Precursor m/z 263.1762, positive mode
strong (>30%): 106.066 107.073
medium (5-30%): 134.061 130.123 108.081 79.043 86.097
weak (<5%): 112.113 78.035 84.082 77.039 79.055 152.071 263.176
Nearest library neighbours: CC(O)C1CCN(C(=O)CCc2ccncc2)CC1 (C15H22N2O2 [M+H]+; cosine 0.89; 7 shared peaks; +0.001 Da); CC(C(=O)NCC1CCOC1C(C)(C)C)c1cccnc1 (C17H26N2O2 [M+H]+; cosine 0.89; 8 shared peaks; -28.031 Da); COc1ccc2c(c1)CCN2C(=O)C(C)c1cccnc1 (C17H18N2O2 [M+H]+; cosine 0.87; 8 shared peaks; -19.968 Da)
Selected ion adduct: [M+H]+
Formulas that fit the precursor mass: C12H23FN2O3 (-1.3 ppm), C15H22N2O2 (+3.0 ppm), C13H27O3P (-3.3 ppm), C10H23ClN6 (+6.3 ppm), C12H26N2O2S (-9.8 ppm); 8 CHNOPSFCl formulas within 10 ppm
Which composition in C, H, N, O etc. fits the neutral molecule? C15H22N2O2
Key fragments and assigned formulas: 134.061 C8H8NO+, 130.123 C7H16NO+, 112.113 C7H14N+, 108.081 C7H10N+, 107.073 C7H9N+, 106.066 C7H8N+, 86.097 C5H12N+, 79.043 C5H5N+
Structure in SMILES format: CC(C(=O)N1CCCOC(C)(C)C1)c1cccnc1
MS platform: Bruker timsTOF Pro 2
Which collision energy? 40 eV
Collision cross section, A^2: 167.0
